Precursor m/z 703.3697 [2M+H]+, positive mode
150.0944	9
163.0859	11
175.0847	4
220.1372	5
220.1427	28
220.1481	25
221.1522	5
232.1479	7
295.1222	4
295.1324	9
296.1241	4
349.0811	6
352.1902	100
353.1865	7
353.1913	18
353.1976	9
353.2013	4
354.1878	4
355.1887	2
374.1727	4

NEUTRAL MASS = 351.1808
FORMULA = C18H21N7O
FRAGMENTS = 352.1902 C18H22N7O+, 220.1427 C12H18N3O+, 163.0859 C9H11N2O+
SMILES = Cn1ccnc1C1C(CNc2nccc(C#N)n2)CCC(=O)N1C1CC1
INSTRUMENT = Bruker timsTOF Pro 2
COLLISION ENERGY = 40 eV
CCS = 256.6
